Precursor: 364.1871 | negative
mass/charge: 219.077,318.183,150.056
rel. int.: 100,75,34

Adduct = [M+HCOO]-
Formula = C17H25N3O3
Fragments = 318.183 C17H24N3O3-, 219.077 C11H11N2O3-, 150.056 C8H8NO2-
Rdbe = 7
Smiles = CC(=O)Nc1cccc(OCCNC(=O)N2CCCCC2C)c1
Instrument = Bruker timsTOF Pro 2
Collision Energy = 20 eV
Ccs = 187.2
